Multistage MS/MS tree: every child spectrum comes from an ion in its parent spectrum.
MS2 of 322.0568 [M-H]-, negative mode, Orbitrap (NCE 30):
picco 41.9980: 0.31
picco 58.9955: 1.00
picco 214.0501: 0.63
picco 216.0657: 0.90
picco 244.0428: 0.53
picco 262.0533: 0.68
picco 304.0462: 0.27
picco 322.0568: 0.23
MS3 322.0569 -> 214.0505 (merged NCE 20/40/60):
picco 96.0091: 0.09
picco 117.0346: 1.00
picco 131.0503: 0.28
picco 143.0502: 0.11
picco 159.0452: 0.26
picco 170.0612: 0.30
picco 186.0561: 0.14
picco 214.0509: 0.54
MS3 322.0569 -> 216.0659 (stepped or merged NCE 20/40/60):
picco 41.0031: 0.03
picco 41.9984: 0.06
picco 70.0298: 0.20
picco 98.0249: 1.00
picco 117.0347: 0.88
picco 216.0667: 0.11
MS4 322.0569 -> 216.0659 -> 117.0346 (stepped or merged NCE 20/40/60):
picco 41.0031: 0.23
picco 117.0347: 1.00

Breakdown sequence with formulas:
C15H16NO3S2- -(C3H8S2)-> C12H8NO3-
C15H16NO3S2- -(C3H6S2)-> C12H10NO3- -(C4H5NO2)-> C8H5O-
Question: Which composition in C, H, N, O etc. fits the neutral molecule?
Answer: C15H17NO3S2
Question: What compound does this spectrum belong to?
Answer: N-[(6-Hydroxy-1,4-dithiepan-6-yl)methyl]-1-benzofuran-2-carboxamide
Question: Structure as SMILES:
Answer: O=C(NCC1(O)CSCCSC1)c1cc2ccccc2o1
